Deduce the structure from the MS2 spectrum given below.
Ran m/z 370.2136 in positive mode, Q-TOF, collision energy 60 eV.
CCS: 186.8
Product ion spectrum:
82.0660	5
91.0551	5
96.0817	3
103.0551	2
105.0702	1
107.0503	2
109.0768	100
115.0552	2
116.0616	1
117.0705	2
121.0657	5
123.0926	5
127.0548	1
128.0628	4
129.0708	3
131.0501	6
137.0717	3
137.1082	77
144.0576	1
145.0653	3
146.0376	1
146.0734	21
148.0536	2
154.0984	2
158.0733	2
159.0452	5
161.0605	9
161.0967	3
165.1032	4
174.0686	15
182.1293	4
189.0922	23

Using [M+H]+, the arithmetic 370.2136 - 1.0073 gives 369.2063 Da for M.
Within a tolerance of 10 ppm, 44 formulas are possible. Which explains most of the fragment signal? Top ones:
C21H27N3O3 +2.9 ppm, 96%
C15H28N7O2P +5.7 ppm, 98%
C14H24FN9O2 +7.1 ppm, 97%
Equal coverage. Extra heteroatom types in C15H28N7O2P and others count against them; C21H27N3O3 stands (+2.9 ppm, RDBE 10).
Annotated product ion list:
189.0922 C12H13O2+, loss of C9H15N3O
161.0605 C10H9O2+, loss of C11H19N3O
146.0734 C8H8N3+, loss of C13H20O3
137.1082 C8H13N2+, loss of C13H15NO3
109.0768 C6H9N2+, loss of C15H19NO3
Fragments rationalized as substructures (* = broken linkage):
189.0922 *C(C)c1oc2ccc(OC)cc2c1C
161.0605 *c1oc2ccc(OC)cc2c1C
137.1082 *Cc1c(C)nn(CC)c1C
Final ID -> CCn1nc(C)c(CC(=O)NC(C)c2oc3ccc(OC)cc3c2C)c1C | C21H27N3O3
